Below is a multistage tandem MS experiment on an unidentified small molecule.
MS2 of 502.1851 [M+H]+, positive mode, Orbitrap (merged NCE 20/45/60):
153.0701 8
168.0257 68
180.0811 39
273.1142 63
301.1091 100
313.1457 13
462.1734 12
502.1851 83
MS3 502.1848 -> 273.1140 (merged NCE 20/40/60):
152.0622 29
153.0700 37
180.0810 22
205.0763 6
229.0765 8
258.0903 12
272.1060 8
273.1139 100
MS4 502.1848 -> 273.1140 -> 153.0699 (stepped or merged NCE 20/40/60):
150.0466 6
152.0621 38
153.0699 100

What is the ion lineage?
C28H23F3N5O+ -(C11H10F3NO)-> C17H13N4+
1. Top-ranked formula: C28H22F3N5O
2. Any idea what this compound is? FGFR1/DDR2 inhibitor 1
3. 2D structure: c1cc(NC(=O)c2ccc(C)c(-c3ccc4c(-c5cnn(C6CC6)c5)n[nH]c4c3)c2)cc(C(F)(F)F)c1
